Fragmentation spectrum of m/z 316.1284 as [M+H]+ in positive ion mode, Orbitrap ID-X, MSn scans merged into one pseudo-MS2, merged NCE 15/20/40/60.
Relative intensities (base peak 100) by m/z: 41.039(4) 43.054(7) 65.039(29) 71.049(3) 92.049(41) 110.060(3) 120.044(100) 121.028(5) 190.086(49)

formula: C16H17N3O4
rdbe: 10
smiles: CCCC(=O)Nc1ccc(C(=O)NNC(=O)c2ccco2)cc1
name: N-(4-{[2-(2-furoyl)hydrazino]carbonyl}phenyl)butanamide
